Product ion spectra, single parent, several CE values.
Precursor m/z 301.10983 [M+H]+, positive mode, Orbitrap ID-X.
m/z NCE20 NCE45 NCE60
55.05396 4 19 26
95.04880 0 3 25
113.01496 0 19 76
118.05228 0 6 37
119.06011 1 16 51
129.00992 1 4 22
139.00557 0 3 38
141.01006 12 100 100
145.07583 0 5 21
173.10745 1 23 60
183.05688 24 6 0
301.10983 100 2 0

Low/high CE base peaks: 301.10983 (C17H18ClN2O+) / 141.01006 (C7H6ClO+).
- Identify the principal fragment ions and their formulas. 183.05688 C10H12ClO+; 173.10745 C11H13N2+; 145.07583 C9H9N2+; 141.01006 C7H6ClO+; 129.00992 C6H6ClO+; 119.06011 C7H7N2+; 118.05228 C7H6N2+; 113.01496 C6H6Cl+
- Neutral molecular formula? C17H17ClN2O
- Inferred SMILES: Clc1ccc(OCCCCn2cnc3ccccc32)cc1
